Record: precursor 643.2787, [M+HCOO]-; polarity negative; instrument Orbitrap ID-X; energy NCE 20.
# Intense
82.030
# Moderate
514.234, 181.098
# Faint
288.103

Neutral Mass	598.2803
Candidate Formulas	C31H39FN4O7 (+0.4 ppm), C27H43F5N4OS2 (+1.1 ppm), C22H41F6N6O4P (-4.4 ppm), C29H38F4N4O5 (+4.5 ppm); 259 CHNOPSFCl formulas within 5 ppm
Formula	C31H39FN4O7
Class	Carboxylic acid derivatives
Smiles	CCOC(=O)C=CC(CC1CCNC1=O)NC(=O)C(CC(=O)C(NC(=O)c1cc(C)on1)C(C)C)Cc1ccc(F)cc1
Name	Rupintrivir
